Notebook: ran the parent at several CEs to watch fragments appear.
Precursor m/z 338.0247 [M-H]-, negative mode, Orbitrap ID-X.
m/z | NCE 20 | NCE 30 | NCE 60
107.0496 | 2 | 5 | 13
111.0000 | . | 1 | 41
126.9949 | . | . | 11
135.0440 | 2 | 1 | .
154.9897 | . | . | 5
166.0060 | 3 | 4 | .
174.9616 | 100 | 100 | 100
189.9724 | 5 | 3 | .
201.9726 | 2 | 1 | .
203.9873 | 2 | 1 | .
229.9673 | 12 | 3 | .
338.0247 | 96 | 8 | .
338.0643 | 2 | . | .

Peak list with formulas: 229.9673 C8H5ClNO3S-; 174.9616 C6H4ClO2S-; 111.0000 C6H4Cl-; 107.0496 C7H7O-. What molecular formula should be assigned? C15H14ClNO4S. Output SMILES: O=C(CNS(=O)(=O)c1ccc(Cl)cc1)OCc1ccccc1.
